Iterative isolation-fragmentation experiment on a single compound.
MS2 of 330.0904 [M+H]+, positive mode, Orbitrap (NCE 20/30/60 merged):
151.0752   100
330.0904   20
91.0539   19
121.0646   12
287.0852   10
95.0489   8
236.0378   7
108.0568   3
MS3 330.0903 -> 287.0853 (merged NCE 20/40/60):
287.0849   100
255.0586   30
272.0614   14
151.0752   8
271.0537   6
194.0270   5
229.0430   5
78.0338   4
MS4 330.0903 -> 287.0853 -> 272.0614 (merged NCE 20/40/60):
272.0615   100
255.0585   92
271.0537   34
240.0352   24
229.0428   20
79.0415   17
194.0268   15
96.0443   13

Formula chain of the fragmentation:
C16H16N3O3S+ -(CHNO)-> C15H15N2O2S+ -(CH3)-> C14H12N2O2S+
Question: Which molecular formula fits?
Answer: C16H15N3O3S
Question: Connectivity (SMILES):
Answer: COc1cc(CSc2nc(=O)n3ccccc3n2)cc(OC)c1
